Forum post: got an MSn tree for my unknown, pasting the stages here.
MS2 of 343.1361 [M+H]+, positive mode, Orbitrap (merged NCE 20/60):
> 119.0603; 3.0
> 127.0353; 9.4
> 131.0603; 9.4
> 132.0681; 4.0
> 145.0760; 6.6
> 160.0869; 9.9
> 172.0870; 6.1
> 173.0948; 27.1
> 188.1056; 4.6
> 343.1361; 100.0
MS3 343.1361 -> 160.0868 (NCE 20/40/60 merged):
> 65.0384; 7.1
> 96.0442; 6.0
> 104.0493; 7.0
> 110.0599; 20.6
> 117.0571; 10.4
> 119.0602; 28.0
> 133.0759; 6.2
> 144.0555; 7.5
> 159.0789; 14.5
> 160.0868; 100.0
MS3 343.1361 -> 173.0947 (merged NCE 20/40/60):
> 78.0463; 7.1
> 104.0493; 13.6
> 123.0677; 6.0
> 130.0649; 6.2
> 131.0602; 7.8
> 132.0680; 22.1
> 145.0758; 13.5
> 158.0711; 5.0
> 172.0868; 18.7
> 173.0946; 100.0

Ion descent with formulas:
C18H17F2N4O+ -(C9H7F2NO)-> C9H10N3+
C18H17F2N4O+ -(C8H6F2NO)-> C10H11N3+
Proposed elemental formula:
C18H16F2N4O
In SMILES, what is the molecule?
n1(C)cc(-c2cc(CNC(=O)Cc3ccc(F)cc3F)ccn2)cn1
